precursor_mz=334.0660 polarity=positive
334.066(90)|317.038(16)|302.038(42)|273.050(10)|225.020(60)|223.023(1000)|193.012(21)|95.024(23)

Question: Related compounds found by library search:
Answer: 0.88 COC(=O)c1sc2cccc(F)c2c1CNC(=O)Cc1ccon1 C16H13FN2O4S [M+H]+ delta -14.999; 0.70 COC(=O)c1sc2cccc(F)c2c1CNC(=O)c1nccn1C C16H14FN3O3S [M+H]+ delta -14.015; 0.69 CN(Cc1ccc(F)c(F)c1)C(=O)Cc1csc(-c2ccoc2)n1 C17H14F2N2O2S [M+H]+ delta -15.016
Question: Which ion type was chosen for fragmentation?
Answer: [M+H]+
Question: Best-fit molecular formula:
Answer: C15H12FN3O3S
Question: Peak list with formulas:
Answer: 302.038 C14H9FN3O2S+, 223.023 C11H8FO2S+
Question: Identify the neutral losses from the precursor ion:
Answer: CH4O (methanol) to 302.038
Question: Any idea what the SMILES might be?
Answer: COC(=O)c1sc2cccc(F)c2c1CNC(=O)c1cnc[nH]1
Question: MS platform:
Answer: Bruker timsTOF Pro 2
Question: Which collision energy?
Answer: 20 eV
Question: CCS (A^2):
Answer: 169.1
